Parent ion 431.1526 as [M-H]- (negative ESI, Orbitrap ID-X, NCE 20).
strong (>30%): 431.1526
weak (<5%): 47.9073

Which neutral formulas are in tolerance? C24H21FN4O3 (+0.2 ppm), C11H20F4N10O4 (-1.5 ppm), C23H28O6S (-1.8 ppm), C12H25FN6O10 (-4.0 ppm); 102 CHNOPSFCl formulas within 5 ppm. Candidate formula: C24H21FN4O3.
